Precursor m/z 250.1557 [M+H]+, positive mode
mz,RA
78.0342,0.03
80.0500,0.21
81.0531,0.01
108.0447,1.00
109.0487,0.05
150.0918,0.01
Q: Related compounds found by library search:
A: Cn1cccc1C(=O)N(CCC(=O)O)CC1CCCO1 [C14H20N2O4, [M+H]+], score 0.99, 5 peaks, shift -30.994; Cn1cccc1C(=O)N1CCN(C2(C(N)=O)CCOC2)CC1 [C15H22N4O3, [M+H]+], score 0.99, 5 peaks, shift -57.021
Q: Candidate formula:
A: C13H19N3O2
Q: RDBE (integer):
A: 6
Q: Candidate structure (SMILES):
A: CC(C)Oc1ncccc1CNC(=O)N1CCC1
Q: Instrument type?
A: Bruker timsTOF Pro 2
Q: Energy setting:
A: 40 eV
